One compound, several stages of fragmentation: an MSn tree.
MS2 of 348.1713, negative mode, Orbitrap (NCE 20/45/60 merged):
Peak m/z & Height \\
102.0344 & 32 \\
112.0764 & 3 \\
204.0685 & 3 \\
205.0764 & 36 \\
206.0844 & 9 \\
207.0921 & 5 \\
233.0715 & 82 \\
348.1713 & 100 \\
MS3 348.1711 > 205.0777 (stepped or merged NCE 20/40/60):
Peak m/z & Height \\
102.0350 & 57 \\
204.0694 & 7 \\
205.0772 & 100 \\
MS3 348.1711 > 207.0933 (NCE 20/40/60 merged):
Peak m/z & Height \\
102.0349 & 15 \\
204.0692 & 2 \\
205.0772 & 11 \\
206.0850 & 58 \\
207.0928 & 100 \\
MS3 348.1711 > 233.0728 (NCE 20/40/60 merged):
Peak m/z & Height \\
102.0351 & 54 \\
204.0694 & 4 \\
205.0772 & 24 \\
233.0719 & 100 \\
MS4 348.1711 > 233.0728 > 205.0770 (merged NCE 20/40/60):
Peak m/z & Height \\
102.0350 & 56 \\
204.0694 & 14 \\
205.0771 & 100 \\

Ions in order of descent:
C21H22N3O2- -(C7H13NO2)-> C14H9N2-
C21H22N3O2- -(C7H11NO2)-> C14H11N2-
C21H22N3O2- -(C6H13NO)-> C15H9N2O- -(CO)-> C14H9N2-
Q: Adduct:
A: [M-H]-
Q: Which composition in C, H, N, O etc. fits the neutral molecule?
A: C21H23N3O2
Q: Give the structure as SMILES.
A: CC1CCC(O)CN1C(=O)Nc1c(-c2ccccc2)[nH]c2ccccc12
Q: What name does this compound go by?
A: rac-(2R,5S)-5-hydroxy-2-methyl-N-(2-phenyl-1H-indol-3-yl)piperidine-1-carboxamide
